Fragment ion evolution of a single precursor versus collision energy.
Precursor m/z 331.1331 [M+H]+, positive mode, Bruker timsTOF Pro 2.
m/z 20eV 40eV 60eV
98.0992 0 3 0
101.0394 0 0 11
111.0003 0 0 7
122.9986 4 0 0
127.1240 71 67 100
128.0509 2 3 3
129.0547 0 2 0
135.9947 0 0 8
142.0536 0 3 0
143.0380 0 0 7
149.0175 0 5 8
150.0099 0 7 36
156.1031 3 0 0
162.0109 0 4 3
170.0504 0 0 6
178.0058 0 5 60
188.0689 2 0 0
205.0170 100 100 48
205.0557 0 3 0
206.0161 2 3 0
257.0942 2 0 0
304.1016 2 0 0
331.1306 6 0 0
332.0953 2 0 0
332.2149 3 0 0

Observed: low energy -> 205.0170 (C10H6ClN2O+) base peak; high energy -> 127.1240 (C7H15N2+) base peak.
{"formula": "C17H19ClN4O", "smiles": "O=C(c1c[nH]nc1-c1ccccc1Cl)N1CCC2(CC1)CNC2"}
